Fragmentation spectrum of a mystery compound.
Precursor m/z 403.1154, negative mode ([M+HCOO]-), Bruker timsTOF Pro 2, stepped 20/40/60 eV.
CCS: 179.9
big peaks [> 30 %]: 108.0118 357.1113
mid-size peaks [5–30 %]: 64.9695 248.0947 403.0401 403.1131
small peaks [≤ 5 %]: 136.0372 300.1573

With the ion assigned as [M+HCOO]-, the free molecule has mass 403.1154 - 44.9982 = 358.1172.
98 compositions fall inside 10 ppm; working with C13H21F3N2O4S (-0.6 ppm; RDBE 3).
Given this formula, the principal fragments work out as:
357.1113 C13H20F3N2O4S-, loss of formic acid from the adduct (CH2O2)
108.0118 C2H6NO2S-, loss of C12H16F3NO4
64.9695 HO2S-, loss of C14H21F3N2O4
Structural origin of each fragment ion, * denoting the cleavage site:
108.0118 *S(=O)(=O)N(C)C
Pretty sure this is CN(C)S(=O)(=O)C1CN(C(=O)C(O)C2CCC2)CC1C(F)(F)F - formula checks out as C13H21F3N2O4S.
